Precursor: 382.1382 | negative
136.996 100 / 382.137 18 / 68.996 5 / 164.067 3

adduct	[M-H]-
neutral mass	383.1457
candidate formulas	C18H20F3N3O3 (-0.5 ppm), C16H31ClNO3PS (+1.0 ppm), C10H22ClF4N7O2 (-1.3 ppm), C12H22F5N3O5 (-6.5 ppm), C13H27Cl2N7S (+7.6 ppm); 103 CHNOPSFCl formulas within 10 ppm
formula	C18H20F3N3O3
precursor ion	C18H19F3N3O3-
smiles	CCC1(CNC(=O)c2cccc(-c3noc(C(F)(F)F)n3)c2)CCOCC1
instrument	Bruker timsTOF Pro 2
collision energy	stepped 20/40/60 eV
ccs	202.9
